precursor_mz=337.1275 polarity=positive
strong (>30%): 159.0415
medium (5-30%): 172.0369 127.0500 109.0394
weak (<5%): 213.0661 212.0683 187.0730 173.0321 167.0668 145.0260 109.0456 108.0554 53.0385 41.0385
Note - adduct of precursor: [M+H]+
Give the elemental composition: C16H15F3N4O
Best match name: 5-(5-methyl-1H-pyrazol-3-yl)-3-{2-[3-(trifluoromethyl)phenyl]propan-2-yl}-1,2,4-oxadiazole
Top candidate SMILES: Cc1cc(-c2nc(C(C)(C)c3cccc(C(F)(F)F)c3)no2)n[nH]1
Instrument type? Orbitrap ID-X
CE: 60% (normalized)
